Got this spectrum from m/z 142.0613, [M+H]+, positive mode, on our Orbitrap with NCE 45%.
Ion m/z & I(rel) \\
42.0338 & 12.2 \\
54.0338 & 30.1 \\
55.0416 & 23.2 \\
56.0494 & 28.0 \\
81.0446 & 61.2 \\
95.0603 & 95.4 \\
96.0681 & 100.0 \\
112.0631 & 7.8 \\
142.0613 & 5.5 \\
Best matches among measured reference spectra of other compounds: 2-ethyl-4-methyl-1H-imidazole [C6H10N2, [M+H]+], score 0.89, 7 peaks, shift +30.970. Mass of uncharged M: 141.0538. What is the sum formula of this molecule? C5H7N3O2. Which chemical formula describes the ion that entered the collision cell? C5H8N3O2+. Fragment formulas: 96.0681 C5H8N2+, 95.0603 C5H7N2+, 81.0446 C4H5N2+. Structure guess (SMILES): Cc1ncc([N+](=O)[O-])n1C. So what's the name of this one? dimetridazole.
